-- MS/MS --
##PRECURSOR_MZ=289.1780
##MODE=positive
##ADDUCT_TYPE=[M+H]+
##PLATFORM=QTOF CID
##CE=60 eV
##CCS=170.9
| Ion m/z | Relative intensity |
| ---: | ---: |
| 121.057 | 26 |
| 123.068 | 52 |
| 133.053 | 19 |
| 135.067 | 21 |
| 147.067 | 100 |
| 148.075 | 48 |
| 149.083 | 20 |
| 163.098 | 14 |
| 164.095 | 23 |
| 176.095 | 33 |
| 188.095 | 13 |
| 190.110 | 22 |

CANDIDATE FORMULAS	C11H21FN6O2 (-1.0 ppm), C13H24F4O2 (-1.8 ppm), C12H25N4O2P (-2.7 ppm), C14H20N6O (+3.0 ppm); 15 CHNOPSFCl formulas within 10 ppm
FORMULA	C14H20N6O
FRAGMENTS	190.110 C9H12N5+, 176.095 C8H10N5+, 164.095 C7H10N5+, 147.067 C7H7N4+, 135.067 C6H7N4+
SMILES	CCCC1C(=O)NCCN1c1nc(C)nc2c1cnn2C
NAME	4-{1,6-dimethyl-1H-pyrazolo[3,4-d]pyrimidin-4-yl}-3-propylpiperazin-2-one
